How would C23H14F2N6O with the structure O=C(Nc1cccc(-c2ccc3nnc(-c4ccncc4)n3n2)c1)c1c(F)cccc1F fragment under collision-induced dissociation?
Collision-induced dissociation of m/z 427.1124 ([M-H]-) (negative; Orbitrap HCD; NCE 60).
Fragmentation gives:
pk 113.020 100, pk 93.014 64, pk 169.051 57, pk 141.045 25, pk 196.062 6, pk 41.998 2
